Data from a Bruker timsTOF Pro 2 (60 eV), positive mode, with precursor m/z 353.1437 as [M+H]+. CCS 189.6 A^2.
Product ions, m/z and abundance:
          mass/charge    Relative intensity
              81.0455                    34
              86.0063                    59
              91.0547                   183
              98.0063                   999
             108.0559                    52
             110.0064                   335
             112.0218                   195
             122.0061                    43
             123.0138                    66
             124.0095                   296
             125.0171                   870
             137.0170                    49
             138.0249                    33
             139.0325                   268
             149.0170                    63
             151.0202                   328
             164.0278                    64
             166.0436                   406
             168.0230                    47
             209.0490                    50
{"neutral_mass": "352.1358", "precursor_ion": "C19H21N4OS+", "fragments": "166.0436 C7H8N3S+; 139.0325 C6H7N2S+; 125.0171 C5H5N2S+; 124.0095 C5H4N2S+; 91.0547 C7H7+", "diagnostic_ions": "91.0547 = benzyl/tropylium", "formula": "C19H20N4OS", "rdbe": "12", "groups": "amide; benzene ring; pyrazole; thiazole", "smiles": "Cn1cc(-c2ncc(C(=O)NC3CCCC3c3ccccc3)s2)cn1"}
